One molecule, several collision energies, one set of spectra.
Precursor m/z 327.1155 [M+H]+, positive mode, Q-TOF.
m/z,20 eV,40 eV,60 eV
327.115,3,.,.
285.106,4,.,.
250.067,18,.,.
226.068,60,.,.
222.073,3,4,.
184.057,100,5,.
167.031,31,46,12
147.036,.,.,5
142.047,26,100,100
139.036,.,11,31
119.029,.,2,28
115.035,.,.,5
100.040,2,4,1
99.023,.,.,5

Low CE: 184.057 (C9H8F2NO+) most intense. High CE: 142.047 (C7H6F2N+) most intense.
{"formula": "C15H16F2N2O4", "smiles": "CC(=O)NC(CC(=O)NC1(C(=O)O)CC1)c1c(F)cccc1F", "name": "1-[3-(2,6-difluorophenyl)-3-acetamidopropanamido]cyclopropane-1-carboxylic acid"}
